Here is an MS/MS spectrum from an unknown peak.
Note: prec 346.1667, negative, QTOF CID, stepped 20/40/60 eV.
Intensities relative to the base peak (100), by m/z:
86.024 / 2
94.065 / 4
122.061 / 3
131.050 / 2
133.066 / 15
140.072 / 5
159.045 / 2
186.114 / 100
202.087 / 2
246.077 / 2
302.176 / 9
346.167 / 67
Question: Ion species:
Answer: [M-H]-
Question: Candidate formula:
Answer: C19H25NO5
Question: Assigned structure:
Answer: CCOC1CC(NC(=O)C2CCOc3ccccc32)(C(=O)O)C1(C)C
Question: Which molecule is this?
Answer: 1-(3,4-dihydro-2H-1-benzopyran-4-amido)-3-ethoxy-2,2-dimethylcyclobutane-1-carboxylic acid
